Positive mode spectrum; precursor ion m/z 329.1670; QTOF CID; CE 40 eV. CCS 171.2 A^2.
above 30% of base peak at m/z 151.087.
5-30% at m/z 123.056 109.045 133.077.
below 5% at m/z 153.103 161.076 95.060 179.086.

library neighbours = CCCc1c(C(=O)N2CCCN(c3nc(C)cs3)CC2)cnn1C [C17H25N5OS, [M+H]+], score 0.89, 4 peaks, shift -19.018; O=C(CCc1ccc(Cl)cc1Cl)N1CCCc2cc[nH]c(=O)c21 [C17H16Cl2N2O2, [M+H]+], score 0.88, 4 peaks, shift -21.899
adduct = [M+H]+
neutral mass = 328.1587
formula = C19H21FN2O2
diagnostic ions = 109.045 = fluorobenzyl
smiles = CC(CC(=O)N1CCCc2cc[nH]c(=O)c21)Cc1cccc(F)c1
